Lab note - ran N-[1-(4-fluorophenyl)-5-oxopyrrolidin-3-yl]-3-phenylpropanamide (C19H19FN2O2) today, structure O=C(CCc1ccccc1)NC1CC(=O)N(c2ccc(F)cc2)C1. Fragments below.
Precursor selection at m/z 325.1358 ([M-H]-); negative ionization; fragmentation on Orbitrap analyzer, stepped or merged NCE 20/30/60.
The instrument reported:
dominant [> 30 %]: 176.0513 148.0765 325.1348 41.9980
intermediate [5–30 %]: 146.0403
minor [≤ 5 %]: 52.0187 131.0497 240.0805 134.0403 110.0406 151.0671
